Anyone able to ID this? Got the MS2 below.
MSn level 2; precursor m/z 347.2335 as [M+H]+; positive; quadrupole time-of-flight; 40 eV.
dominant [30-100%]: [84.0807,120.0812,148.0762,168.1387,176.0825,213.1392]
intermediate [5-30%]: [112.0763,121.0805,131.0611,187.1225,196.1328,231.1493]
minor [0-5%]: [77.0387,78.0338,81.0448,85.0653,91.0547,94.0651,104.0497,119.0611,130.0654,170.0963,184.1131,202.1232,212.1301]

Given [M+H]+, one obtains M = 347.2335 - 1.0073 = 346.2262 Da.
Tolerance 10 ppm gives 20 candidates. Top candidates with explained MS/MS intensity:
C13H30N8OS -0.3 ppm, 52%
C20H30N2O3 +1.7 ppm, 98%
C18H27FN6 -5.5 ppm, 88%
C18H29F3N2O +8.7 ppm, 67%
C16H26N8O +9.4 ppm, 98%
No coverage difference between C20H30N2O3 and C16H26N8O was observed; formula = C20H30N2O3 (+1.7 ppm, RDBE 7).
Assigned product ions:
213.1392 C14H17N2+, loss of C6H14O3
196.1328 C11H18NO2+, loss of C9H13NO
187.1225 C12H15N2+, loss of C8H16O3
176.0825 C11H12O2+, loss of C9H19N2O
168.1387 C10H18NO+, loss of C10H13NO2
148.0762 C9H10NO+, loss of C11H21NO2
120.0812 C8H10N+, loss of C12H21NO3
112.0763 C6H10NO+, loss of C14H21NO2
84.0807 C5H10N+, loss of C15H21NO3; tetrahydropyridinium (piperidine type)
Fragment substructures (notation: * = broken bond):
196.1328 *C(=O)C1CCCN(C(=O)C(C)(C)C)C1
168.1387 *C1CCCN(C(=O)C(C)(C)C)C1
148.0762 *Nc1cccc(C(C)OC)c1
120.0812 *Nc1cccc(C(*)C)c1
Best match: COC(C)c1cccc(NC(=O)C2CCCN(C(=O)C(C)(C)C)C2)c1 [C20H30N2O3]
